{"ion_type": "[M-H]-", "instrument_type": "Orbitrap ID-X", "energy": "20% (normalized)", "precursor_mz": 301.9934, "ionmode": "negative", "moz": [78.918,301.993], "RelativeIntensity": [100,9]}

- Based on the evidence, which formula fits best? C13H10BrN3O
- Can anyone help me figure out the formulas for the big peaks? 78.918 Br-
- Assign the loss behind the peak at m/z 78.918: C13H9N3O
- Are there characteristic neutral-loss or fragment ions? 78.918 = bromide
- Which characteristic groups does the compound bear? amide, benzene ring, pyridine, aryl bromide
- Structure, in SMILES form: c1(C=NNC(=O)c2ccccc2Br)ccncc1
